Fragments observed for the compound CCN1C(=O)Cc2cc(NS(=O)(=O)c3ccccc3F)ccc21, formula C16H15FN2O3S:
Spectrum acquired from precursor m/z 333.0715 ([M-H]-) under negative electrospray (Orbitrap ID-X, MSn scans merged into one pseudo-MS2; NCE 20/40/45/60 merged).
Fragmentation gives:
220.064:100 95.030:60 333.071:52 240.070:36 221.072:36 191.061:28 75.024:25 158.992:22 304.032:18 219.056:10 193.077:7 41.998:6 284.025:3 239.062:3 249.103:3 313.064:2
